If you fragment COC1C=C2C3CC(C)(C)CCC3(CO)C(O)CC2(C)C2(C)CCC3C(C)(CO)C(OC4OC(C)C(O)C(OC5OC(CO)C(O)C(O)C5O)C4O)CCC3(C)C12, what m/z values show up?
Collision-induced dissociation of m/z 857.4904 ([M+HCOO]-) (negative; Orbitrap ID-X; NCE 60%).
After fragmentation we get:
> 127.040 13
> 113.024 15 = C5H5O3-
> 101.024 63 = C4H5O3-
> 89.024 13 = C3H5O3-
> 85.029 74 = C4H5O2-
> 83.013 21 = C4H3O2-
> 73.029 31 = C3H5O2-
> 71.013 83 = C3H3O2-
> 59.013 100 = C2H3O2-
